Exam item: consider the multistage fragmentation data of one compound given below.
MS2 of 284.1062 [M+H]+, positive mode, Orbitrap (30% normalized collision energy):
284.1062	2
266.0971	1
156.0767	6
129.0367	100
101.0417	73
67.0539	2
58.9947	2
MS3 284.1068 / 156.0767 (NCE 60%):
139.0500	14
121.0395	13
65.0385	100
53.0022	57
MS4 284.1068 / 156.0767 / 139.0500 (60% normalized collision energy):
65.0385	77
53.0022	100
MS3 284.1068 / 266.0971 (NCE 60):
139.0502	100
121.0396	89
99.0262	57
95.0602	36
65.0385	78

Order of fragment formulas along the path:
C12H18N3O3S+, minus C6H8OS gives C6H10N3O2+, minus H3N gives C6H7N2O2+
C12H18N3O3S+, minus H2O gives C12H16N3O2S+
Formula: C12H17N3O3S
Smiles: O=C(O)c1cc(CCNC(=O)C2CCSCC2)[nH]n1
